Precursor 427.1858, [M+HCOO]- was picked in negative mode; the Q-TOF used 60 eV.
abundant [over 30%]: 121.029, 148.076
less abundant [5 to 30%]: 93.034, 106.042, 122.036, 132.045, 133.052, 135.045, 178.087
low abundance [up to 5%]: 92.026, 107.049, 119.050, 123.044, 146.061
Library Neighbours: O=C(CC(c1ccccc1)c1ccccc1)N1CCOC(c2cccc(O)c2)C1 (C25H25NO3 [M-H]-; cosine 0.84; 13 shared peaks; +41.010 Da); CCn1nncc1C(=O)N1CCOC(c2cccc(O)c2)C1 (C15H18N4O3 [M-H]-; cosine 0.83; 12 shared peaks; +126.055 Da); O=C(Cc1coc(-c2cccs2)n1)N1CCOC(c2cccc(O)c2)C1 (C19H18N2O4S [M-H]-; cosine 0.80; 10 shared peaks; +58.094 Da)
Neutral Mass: 382.1893
Formula: C22H26N2O4
Fragments: 178.087 C10H12NO2-; 148.076 C9H10NO-; 122.036 C7H6O2-; 121.029 C7H5O2-; 106.042 C7H6O-
Smiles: O=C(NCc1ccccc1OCC1CC1)N1CCOC(c2cccc(O)c2)C1
